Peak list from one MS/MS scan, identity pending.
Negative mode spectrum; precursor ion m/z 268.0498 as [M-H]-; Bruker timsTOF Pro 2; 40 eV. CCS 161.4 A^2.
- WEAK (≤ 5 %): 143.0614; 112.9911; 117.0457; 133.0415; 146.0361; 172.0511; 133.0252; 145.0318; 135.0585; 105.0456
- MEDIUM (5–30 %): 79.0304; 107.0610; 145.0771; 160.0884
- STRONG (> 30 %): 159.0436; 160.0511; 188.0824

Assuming [M-H]-, what neutral mass results? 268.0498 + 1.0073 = 269.0571 Da.
formula_candidates=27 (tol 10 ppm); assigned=C11H12ClN3O3; error=+1.3 ppm; rdbe=7
What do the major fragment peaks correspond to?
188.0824 C10H10N3O-, loss of CHClO2
160.0884 C9H10N3-, loss of C2HClO3
160.0511 C8H6N3O-, loss of C3H5ClO2
112.9911 C4H2ClN2-, loss of C7H9NO3
79.0304 C4H3N2-, loss of C7H8ClNO3
Fragments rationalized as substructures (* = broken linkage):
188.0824 *c1cncnc1C(=O)NC1(*)CCCC1
112.9911 *c1ncncc1Cl
79.0304 *c1cncnc1*
Record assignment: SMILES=O=C(NC1(C(=O)O)CCCC1)c1ncncc1Cl; formula=C11H12ClN3O3
